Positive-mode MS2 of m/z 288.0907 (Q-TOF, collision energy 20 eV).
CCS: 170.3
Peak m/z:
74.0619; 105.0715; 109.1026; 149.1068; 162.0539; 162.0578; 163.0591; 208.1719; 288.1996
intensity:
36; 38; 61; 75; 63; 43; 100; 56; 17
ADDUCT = [M+H]+
FORMULA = C12H17NO5S
FRAGMENTS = 105.0715 C8H9+, 74.0619 C3H8NO+
SMILES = c1(S(=O)(=O)NC(C(=O)O)C(C)O)ccccc1CC
